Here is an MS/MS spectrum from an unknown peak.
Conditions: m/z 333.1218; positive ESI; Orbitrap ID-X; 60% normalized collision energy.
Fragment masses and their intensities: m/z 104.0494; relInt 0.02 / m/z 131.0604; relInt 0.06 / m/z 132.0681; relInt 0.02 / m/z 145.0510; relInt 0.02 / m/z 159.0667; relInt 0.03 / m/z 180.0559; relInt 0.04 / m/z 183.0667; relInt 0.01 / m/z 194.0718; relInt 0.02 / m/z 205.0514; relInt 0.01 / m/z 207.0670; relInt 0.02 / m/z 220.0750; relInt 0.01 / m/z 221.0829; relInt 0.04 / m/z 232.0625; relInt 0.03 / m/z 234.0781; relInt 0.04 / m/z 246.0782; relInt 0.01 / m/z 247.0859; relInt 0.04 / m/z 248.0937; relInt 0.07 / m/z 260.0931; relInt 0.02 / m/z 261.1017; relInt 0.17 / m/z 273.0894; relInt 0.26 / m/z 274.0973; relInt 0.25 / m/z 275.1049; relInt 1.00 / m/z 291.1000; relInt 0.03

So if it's [M+H]+, the molecule itself is 333.1218 - 1.0073 = 332.1145 Da.
Entry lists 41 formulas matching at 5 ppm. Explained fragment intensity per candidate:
C16H12N8O +3.4 ppm, 100%
C8H13F5N8O +3.8 ppm, 93%
C12H17FN4O6 +3.9 ppm, 95%
C10H19F3N4O3S +4.6 ppm, 91%
Formula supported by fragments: C16H12N8O, +3.4 ppm, RDBE 15.
Interpretation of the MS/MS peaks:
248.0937 C14H10N5+, loss of C2H3N3O
234.0781 C13H8N5+, loss of C3H5N3O
232.0625 C13H6N5+, loss of C3H7N3O
131.0604 C8H7N2+, loss of C8H6N6O
Bond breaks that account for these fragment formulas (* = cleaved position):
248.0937 *c1nc2cnccc2n1-c1ccc2nc(C)[nH]c2c1
234.0781 *c1nc2ccc(-n3c(*)nc4cnccc43)cc2[nH]1
232.0625 *c1nc2ccc(-n3c(*)nc4cnccc43)cc2[nH]1
131.0604 *c1ccc2nc(C)[nH]c2c1
All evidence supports C16H12N8O with the connectivity n1c(C)[nH]c2cc(-n3c(-c4nonc4N)nc4cnccc43)ccc12.
